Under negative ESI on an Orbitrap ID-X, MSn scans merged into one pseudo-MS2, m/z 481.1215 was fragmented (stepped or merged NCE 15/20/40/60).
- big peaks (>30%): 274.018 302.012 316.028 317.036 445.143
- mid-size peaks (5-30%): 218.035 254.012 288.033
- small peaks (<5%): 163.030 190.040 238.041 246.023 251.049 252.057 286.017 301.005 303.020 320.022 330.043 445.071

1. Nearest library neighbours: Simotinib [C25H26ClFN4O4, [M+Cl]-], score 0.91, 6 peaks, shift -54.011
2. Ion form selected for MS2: [M+Cl]-
3. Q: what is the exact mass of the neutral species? 446.1521
4. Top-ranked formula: C22H24ClFN4O3
5. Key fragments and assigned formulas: 445.143 C22H23ClFN4O3-
6. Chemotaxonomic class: Organoheterocyclic compounds > Diazanaphthalenes > Benzodiazines
7. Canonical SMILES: COc1cc2ncnc(Nc3ccc(F)c(Cl)c3)c2cc1OCCCN1CCOCC1
8. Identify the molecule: Gefitinib
